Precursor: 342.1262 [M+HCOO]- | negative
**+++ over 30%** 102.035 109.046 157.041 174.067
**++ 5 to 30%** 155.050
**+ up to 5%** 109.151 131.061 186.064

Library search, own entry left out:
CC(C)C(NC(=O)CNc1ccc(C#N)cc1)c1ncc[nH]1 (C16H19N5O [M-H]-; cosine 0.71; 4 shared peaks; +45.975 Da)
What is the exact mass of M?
297.1277
Formulas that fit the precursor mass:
C17H16FN3O (+0.9 ppm), C15H21FNO2P (-4.7 ppm), C12H22F2NO3P (-8.5 ppm); 27 CHNOPSFCl formulas within 10 ppm
Which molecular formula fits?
C17H16FN3O
Peak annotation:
174.067 C9H8N3O-, 157.041 C9H5N2O-, 109.046 C7H6F-, 102.035 C7H4N-
Functional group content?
nitrile; urea; benzene ring; aryl fluoride
In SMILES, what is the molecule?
N#Cc1ccc(CNC(=O)NCCc2cccc(F)c2)cc1
Compound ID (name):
1-[(4-cyanophenyl)methyl]-3-[2-(3-fluorophenyl)ethyl]urea
Instrument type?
Bruker timsTOF Pro 2
Energy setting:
40 eV
CCS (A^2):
195.6
